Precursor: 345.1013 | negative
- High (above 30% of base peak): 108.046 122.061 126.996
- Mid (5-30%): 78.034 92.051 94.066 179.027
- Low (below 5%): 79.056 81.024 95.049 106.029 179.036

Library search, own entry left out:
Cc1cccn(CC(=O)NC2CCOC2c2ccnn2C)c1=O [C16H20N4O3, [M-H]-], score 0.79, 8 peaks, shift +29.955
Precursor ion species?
[M-H]-
Anyone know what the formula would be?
C18H19ClN2O3
Annotated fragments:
126.996 C6H4ClO-; 122.061 C7H8NO-; 108.046 C6H6NO-
Molecular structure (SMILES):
Cc1cccn(CC(=O)NC2CCCOc3c(Cl)cccc32)c1=O
Instrument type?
Bruker timsTOF Pro 2
Energy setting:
40 eV
CCS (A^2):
184.3
